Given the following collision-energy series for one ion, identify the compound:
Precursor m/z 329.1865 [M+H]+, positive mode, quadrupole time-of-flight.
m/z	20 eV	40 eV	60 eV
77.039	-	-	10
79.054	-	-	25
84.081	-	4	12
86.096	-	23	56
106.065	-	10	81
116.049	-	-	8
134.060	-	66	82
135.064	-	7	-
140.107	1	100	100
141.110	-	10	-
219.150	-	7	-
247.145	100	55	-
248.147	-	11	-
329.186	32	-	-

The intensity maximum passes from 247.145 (C14H19N2O2+) at low energy to 140.107 (C8H14NO+) at high energy.
Fragments: 247.145 C14H19N2O2+, 140.107 C8H14NO+, 134.060 C8H8NO+, 106.065 C7H8N+, 86.096 C5H12N+, 84.081 C5H10N+, 79.054 C6H7+, 77.039 C6H5+
Formula: C19H24N2O3
Smiles: O=C(C1CN(C(=O)C2CCC2)c2ccccc2O1)N1CCCCC1
Name: 4-cyclobutanecarbonyl-2-(piperidine-1-carbonyl)-3,4-dihydro-2H-1,4-benzoxazine
